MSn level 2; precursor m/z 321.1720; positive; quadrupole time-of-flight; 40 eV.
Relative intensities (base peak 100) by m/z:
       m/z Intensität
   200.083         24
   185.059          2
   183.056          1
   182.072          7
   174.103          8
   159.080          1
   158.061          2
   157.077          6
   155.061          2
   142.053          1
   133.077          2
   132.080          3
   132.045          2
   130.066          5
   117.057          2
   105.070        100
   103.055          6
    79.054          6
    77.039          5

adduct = [M+H]+
precursor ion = C19H21N4O+
fragments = 200.083 C11H10N3O+, 174.103 C10H12N3+, 105.070 C8H9+
formula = C19H20N4O
smiles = C(CNC(=O)Nc1nn(C)cc1-c1ccccc1)c1ccccc1
